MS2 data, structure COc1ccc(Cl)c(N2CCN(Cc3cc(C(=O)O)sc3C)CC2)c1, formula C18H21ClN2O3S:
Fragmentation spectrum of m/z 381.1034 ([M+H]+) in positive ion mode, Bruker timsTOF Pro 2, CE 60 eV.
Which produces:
#,Ion m/z,rel_int
1,65.039,2
2,67.055,4
3,77.039,15
4,78.047,7
5,85.011,5
6,99.027,3
7,109.011,18
8,111.027,18
9,127.022,30
10,137.006,17
11,149.084,2
12,155.017,100
13,168.022,3
14,184.053,7
